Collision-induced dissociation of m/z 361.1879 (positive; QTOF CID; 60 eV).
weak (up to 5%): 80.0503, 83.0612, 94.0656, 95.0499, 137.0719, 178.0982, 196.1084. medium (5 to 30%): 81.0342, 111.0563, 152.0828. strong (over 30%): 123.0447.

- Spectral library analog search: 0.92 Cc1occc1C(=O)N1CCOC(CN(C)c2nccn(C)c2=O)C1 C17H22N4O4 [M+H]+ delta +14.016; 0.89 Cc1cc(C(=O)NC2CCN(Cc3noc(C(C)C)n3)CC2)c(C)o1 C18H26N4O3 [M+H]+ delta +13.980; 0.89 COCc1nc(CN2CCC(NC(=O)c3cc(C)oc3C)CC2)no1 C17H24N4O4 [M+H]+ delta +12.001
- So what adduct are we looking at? [M+H]+
- Formula: C18H24N4O4
- Inferred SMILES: Cc1cc(C(=O)N2CCOC(CN(C)c3nccn(C)c3=O)C2)c(C)o1
- Any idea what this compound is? 3-({[4-(2,5-dimethylfuran-3-carbonyl)morpholin-2-yl]methyl}(methyl)amino)-1-methyl-1,2-dihydropyrazin-2-one
